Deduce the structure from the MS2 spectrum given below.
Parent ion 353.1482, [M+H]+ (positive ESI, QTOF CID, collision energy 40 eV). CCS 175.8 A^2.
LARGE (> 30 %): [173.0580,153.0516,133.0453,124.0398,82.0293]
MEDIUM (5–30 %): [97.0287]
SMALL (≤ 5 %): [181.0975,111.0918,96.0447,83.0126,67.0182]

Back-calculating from [M+H]+, 353.1482 - 1.0073 yields a neutral mass of 352.1409 Da.
Mass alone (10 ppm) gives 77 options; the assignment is C18H19F3N2O2, error +3.0 ppm, RDBE 9.
Major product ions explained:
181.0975 C9H13N2O2+, loss of C9H7F3
173.0580 C9H8F3+, loss of C9H12N2O2
133.0453 C9H6F+, loss of C9H14F2N2O2
124.0398 C6H6NO2+, loss of C12H14F3N
82.0293 C4H4NO+, loss of C14H16F3NO
The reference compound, Cc1noc(C)c1C(=O)N(C1CC1)C(C)c1cccc(C(F)(F)F)c1, has the formula C18H19F3N2O2.
The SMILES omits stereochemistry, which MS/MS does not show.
